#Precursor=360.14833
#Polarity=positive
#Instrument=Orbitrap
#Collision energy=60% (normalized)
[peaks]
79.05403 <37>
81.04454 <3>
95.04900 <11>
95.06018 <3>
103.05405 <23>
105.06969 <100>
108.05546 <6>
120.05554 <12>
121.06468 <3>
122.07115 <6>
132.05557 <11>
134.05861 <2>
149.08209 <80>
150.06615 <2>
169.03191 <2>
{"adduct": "[M+H]+", "neutral_mass": "359.1416", "precursor_ion": "C17H22N5O2S+", "fragments": "149.08209 C7H9N4+, 120.05554 C6H6N3+, 105.06969 C8H9+, 103.05405 C8H7+, 79.05403 C6H7+", "formula": "C17H21N5O2S", "rdbe": "10", "groups": "aniline nitrogen; sulfonamide; benzene ring; pyrazole", "smiles": "O=S(=O)(c1cccc(C(C)Nc2nccn3nc(C)cc23)c1)N(C)C"}
